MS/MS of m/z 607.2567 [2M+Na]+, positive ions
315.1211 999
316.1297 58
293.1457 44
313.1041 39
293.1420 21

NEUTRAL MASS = 292.1324
FORMULA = C17H16N4O
FRAGMENTS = 315.1211 C17H16N4NaO+
INSTRUMENT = Bruker timsTOF Pro 2
COLLISION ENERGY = 20 eV
CCS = 242.6
